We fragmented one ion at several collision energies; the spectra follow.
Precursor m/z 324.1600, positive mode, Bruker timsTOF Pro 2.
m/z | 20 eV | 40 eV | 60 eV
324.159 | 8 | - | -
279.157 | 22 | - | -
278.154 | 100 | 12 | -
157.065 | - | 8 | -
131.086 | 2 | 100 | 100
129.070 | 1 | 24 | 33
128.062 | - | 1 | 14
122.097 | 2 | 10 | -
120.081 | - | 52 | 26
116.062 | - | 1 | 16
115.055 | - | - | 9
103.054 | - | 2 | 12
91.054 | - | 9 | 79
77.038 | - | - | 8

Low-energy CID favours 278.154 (C19H20NO+), whereas high-energy CID favours 131.086 (C10H11+).
Which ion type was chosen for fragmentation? [M+H]+
Candidate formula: C20H21NO3
Propose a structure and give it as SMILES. CC(C(=O)O)c1cccc(NC(=O)C2CCCc3ccccc32)c1
Can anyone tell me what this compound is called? 2-[3-(1,2,3,4-tetrahydronaphthalene-1-amido)phenyl]propanoic acid
